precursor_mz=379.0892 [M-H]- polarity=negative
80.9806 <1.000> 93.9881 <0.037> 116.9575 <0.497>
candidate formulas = C16H15ClF2N6O (+0.2 ppm), C18H21ClN2O3S (+0.9 ppm), C10H17ClN8O6 (+1.4 ppm), C13H24ClF3N2OS2 (-1.6 ppm), C12H17FN4O9 (-3.9 ppm); 166 CHNOPSFCl formulas within 10 ppm
formula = C18H21ClN2O3S
precursor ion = C18H20ClN2O3S-
fragments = 116.9575 C4H2ClS-; 93.9881 C5H2S-; 80.9806 C4HS-
smiles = COc1ccc(C(CNC(=O)c2ccc(Cl)s2)N2CCOCC2)cc1
instrument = Bruker timsTOF Pro 2
collision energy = 60 eV
ccs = 194.8
